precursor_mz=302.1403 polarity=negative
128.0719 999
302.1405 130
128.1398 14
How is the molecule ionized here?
[M-H]-
Candidate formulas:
C17H21NO4 (+1.7 ppm), C15H26FNS2 (-4.9 ppm), C12H21F4NO3 (+6.0 ppm); 23 CHNOPSFCl formulas within 10 ppm
From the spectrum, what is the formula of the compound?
C17H21NO4
Which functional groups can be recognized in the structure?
carboxylic acid, amide, benzene ring, piperidine
Annotation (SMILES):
C(=O)(O)C1CCCCN1C(=O)Cc1ccc2c(c1)CCCO2
Instrument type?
Bruker timsTOF Pro 2
Which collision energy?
20 eV
Collision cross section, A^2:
177.2
